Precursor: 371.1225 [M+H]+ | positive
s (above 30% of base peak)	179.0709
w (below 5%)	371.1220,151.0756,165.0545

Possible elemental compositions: C12H23N2O9P (+3.0 ppm), C17H17F3N2O4 (+3.2 ppm), C13H24Cl2N4O4 (-6.0 ppm), C12H15F5N6O2 (-6.6 ppm), C10H22F4N4O2S2 (+8.6 ppm); 122 CHNOPSFCl formulas within 10 ppm
MolecularFormula: C17H17F3N2O4
What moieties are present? methoxy; benzene ring; pyridine; trifluoromethyl
SMILES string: COc1cc(CNc2ccc(OCC(F)(F)F)nc2)cc2c1OCCO2
MS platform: Bruker timsTOF Pro 2
Energy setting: 40 eV
CCS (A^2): 188.0
